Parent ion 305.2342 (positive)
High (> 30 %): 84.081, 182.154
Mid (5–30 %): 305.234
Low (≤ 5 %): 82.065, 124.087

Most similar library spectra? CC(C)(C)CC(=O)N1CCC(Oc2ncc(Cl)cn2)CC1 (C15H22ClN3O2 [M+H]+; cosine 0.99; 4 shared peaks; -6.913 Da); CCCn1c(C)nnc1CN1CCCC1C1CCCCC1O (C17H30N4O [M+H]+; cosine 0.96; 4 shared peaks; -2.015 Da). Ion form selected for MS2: [M+H]+. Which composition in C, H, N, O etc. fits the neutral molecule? C17H28N4O. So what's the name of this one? 2-{1-[(4-cyclopropyl-5-methyl-4H-1,2,4-triazol-3-yl)methyl]pyrrolidin-2-yl}cyclohexan-1-ol. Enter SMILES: Cc1nnc(CN2CCCC2C2CCCCC2O)n1C1CC1. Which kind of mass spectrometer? Bruker timsTOF Pro 2. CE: stepped 20/40/60 eV. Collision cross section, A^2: 176.0.
